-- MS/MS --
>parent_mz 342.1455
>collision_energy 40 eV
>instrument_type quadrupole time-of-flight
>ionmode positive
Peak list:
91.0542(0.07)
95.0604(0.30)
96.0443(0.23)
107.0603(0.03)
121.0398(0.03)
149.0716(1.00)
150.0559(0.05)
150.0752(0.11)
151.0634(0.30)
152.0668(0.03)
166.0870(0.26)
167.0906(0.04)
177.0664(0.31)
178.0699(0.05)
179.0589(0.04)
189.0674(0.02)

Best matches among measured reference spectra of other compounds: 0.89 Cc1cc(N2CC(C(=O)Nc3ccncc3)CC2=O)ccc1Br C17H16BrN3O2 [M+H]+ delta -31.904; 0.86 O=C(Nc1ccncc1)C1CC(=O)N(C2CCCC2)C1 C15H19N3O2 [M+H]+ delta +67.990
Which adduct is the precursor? [M+H]+
Identify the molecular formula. C18H19N3O4
Determine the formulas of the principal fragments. 177.0664 C9H9N2O2+; 166.0870 C9H12NO2+; 151.0634 C8H9NO2+; 149.0716 C8H9N2O+; 95.0604 C5H7N2+
Functional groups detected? amide; lactam; methoxy; benzene ring; pyridine
Write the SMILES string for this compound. c1cnccc1NC(=O)C1CC(=O)N(c2ccc(OC)cc2OC)C1
